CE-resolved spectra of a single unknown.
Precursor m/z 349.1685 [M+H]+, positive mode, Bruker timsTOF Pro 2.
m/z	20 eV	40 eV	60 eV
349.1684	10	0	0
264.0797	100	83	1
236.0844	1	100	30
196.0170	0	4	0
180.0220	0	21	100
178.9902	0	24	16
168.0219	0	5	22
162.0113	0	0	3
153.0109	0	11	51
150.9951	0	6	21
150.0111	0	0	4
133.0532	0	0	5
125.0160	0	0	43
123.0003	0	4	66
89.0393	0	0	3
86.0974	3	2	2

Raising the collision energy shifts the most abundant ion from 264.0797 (C14H15ClNO2+) to 180.0220 (C9H7ClNO+).
formula	C19H25ClN2O2
smiles	O=C(Cc1c(Cl)cccc1C(=O)N1CCCCC1)N1CCCCC1
